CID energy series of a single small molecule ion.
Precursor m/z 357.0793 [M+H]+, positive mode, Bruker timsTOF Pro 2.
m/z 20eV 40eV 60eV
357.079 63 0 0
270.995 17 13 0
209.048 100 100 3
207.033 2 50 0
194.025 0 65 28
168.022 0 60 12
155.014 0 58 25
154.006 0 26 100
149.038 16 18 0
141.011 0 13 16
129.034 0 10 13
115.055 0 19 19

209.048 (C10H10ClN2O+) dominates at low energy and 154.006 (C5H4N3OS+) at high energy.
FRAGMENTS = 270.995 C10H8ClN2O3S+; 209.048 C10H10ClN2O+; 207.033 C10H8ClN2O+; 154.006 C5H4N3OS+; 141.011 C7H6ClO+
FORMULA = C14H17ClN4O3S
NAME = (3R)-1-{[1-(5-chloro-2-methoxyphenyl)-1H-pyrazol-4-yl]sulfonyl}pyrrolidin-3-amine
SMILES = COc1ccc(Cl)cc1-n1cc(S(=O)(=O)N2CCC(N)C2)cn1
